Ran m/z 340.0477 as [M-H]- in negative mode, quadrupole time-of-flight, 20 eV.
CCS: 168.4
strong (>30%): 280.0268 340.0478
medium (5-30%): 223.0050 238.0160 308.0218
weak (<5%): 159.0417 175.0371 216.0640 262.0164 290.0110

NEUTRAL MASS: 341.0545
PRECURSOR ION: C12H13F3NO5S-
FRAGMENTS: 308.0218 C11H9F3NO4S-, 280.0268 C10H9F3NO3S-
NEUTRAL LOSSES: CH4O (methanol) to 308.0218
FORMULA: C12H14F3NO5S
RDBE: 5
GROUPS: ester, alcohol, methoxy, sulfonamide, benzene ring, trifluoromethyl
SMILES: COC(=O)C(O)CNS(=O)(=O)c1ccc(C(F)(F)F)cc1C
